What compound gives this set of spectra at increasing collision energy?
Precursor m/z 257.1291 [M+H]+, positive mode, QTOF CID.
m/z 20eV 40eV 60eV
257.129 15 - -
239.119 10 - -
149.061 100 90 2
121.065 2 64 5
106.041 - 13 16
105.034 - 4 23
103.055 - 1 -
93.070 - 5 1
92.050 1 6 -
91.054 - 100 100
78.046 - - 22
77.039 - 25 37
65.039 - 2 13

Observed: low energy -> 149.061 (C9H9O2+) base peak; high energy -> 91.054 (C7H7+) base peak.
Formula: C15H16N2O2
Smiles: COc1cc(C(=O)NCc2ccccn2)ccc1C
